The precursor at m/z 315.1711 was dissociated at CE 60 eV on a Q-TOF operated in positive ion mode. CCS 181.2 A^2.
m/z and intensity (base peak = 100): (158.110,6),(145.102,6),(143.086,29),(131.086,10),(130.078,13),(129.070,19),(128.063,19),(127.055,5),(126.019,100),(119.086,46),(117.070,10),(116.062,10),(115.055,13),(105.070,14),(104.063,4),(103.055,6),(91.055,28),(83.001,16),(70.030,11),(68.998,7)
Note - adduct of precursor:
[M+H]+
Provide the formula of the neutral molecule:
C18H22N2O3
Compound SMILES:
COc1cc(C(=O)N2CCC(c3cc(C)ccc3C)CC2)on1
